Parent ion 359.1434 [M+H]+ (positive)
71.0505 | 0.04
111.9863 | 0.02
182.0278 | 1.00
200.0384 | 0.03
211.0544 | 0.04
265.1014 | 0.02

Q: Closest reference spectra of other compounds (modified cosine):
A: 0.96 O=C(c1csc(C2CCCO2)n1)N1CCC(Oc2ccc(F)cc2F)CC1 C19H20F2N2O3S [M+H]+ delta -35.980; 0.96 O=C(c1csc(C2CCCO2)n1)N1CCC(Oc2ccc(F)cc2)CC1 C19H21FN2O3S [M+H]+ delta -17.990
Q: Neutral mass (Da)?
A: 358.1351
Q: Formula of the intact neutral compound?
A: C19H22N2O3S
Q: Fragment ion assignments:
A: 182.0278 C8H8NO2S+; 71.0505 C4H7O+
Q: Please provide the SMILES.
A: O=C(c1csc(C2CCCO2)n1)N1CCC(Oc2ccccc2)CC1
Q: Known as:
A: 1-[2-(oxolan-2-yl)-1,3-thiazole-4-carbonyl]-4-phenoxypiperidine
Q: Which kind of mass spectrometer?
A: Bruker timsTOF Pro 2
Q: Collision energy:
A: 40 eV
Q: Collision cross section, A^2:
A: 190.0
